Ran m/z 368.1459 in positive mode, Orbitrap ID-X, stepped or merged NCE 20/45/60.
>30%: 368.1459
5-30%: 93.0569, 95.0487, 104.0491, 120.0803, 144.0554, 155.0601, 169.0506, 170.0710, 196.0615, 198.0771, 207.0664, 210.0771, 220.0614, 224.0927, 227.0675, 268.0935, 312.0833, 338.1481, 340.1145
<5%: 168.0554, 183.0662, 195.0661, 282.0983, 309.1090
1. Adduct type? [M+H]+
2. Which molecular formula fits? C17H17N7O3
3. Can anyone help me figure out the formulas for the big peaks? 340.1145 C15H14N7O3+; 268.0935 C12H10N7O+; 120.0803 C8H10N+; 104.0491 C7H6N+; 93.0569 C6H7N+
4. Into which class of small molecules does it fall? Organonitrogen compounds / Amines
5. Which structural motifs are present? ester; aniline nitrogen; benzene ring
6. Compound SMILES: c1cccc(N(CC)c2nc3nonc3n3c(CC(=O)OCC)nnc23)c1
